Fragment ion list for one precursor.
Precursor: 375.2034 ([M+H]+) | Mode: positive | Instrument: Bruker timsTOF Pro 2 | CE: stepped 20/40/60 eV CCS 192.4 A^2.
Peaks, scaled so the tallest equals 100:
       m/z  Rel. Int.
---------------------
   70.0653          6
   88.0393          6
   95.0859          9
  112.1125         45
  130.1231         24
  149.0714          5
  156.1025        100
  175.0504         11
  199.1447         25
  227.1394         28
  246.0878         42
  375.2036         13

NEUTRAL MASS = 374.1954
PRECURSOR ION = C19H27N4O4+
FRAGMENTS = 246.0878 C12H12N3O3+; 199.1447 C10H19N2O2+; 156.1025 C8H14NO2+; 130.1231 C7H16NO+; 112.1125 C7H14N+
FORMULA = C19H26N4O4
RDBE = 9
GROUPS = alcohol, methoxy, urea, benzene ring, piperidine
NAME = 4-(1-hydroxyethyl)-N-{1-[3-(2-methoxyphenyl)-1,2,4-oxadiazol-5-yl]ethyl}piperidine-1-carboxamide
SMILES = COc1ccccc1-c1noc(C(C)NC(=O)N2CCC(C(C)O)CC2)n1
